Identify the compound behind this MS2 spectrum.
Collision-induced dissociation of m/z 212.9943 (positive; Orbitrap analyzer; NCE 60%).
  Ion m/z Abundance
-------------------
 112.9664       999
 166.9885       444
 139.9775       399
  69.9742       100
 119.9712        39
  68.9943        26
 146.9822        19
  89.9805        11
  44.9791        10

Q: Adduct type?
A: [M+H]+
Q: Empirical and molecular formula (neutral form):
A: C5H3F3N2O2S
Q: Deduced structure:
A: C(=O)(O)c1nc(N)sc1C(F)(F)F
